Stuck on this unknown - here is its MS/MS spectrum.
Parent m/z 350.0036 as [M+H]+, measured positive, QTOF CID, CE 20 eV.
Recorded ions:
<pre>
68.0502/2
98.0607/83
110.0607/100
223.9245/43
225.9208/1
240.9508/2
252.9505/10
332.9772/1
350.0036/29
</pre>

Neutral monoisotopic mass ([M+H]+): 350.0036 - 1.0073 = 348.9963 Da
Accurate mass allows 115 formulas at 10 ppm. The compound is C11H12ClN3O4S2 (+1.6 ppm, 7 rings plus double bonds).
Fragment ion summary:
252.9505 C6H6ClN2O3S2+, loss of C5H7NO
223.9245 C5H3ClNO3S2+, loss of C6H10N2O
110.0607 C6H8NO+, loss of C5H5ClN2O3S2
98.0607 C5H8NO+, loss of C6H5ClN2O3S2
Observed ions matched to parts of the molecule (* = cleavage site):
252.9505 *CNC(=O)c1cc(Cl)sc1S(N)(=O)=O
223.9245 *C(=O)c1cc(Cl)sc1S(N)(=O)=O
110.0607 *Cc1c(C)noc1C
98.0607 *c1c(C)noc1C
Formula C11H12ClN3O4S2 - structure Cc1noc(C)c1CNC(=O)c1cc(Cl)sc1S(N)(=O)=O.
